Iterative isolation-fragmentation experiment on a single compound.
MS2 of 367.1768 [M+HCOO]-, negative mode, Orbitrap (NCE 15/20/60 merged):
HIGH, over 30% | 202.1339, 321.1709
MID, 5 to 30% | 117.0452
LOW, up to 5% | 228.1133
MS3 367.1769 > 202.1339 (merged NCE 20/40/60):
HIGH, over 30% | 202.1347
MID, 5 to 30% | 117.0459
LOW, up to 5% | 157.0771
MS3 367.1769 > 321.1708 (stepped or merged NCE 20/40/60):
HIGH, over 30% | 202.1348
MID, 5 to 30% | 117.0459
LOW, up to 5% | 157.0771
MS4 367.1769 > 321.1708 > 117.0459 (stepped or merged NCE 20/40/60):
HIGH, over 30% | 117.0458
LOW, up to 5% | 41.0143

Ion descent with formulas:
C20H23N4O3- -(C8H7NO3)-> C12H16N3-
C20H23N4O3- -(CH2O2)-> C19H21N4O- -(C12H16N2O)-> C7H5N2-
FORMULA: C19H22N4O
SMILES: CCC(C)C(NC(=O)Nc1ccccc1)c1nc2ccccc2[nH]1
